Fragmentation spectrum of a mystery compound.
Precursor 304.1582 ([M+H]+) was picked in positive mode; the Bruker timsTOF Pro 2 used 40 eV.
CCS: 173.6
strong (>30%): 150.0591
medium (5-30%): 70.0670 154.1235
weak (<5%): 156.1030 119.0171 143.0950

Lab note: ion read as [M+H]+, so M = 304.1582 - 1.0073 = 303.1509 Da.
There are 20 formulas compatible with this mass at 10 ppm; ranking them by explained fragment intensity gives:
C12H19F2N5O2 +0.8 ppm, 91%
C13H23FN3O2P -0.9 ppm, 91%
C14H25NO4S +1.6 ppm, 91%
Candidates C14H25NO4S and C12H19F2N5O2 explain the spectrum equally; C14H25NO4S is correct (+1.6 ppm, RDBE 3).
My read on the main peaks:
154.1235 C9H16NO+, loss of C5H10O3S
150.0591 C5H12NO2S+, loss of C9H14O2
70.0670 C4H8N+, loss of C10H18O4S
These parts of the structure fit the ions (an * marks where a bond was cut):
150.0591 *N(C)C1CCS(=O)(=O)C1
Answer: 2-(cyclopentyloxy)-N-(1,1-dioxo-1lambda6-thiolan-3-yl)-N-methylbutanamide; C14H25NO4S; CCC(OC1CCCC1)C(=O)N(C)C1CCS(=O)(=O)C1
Some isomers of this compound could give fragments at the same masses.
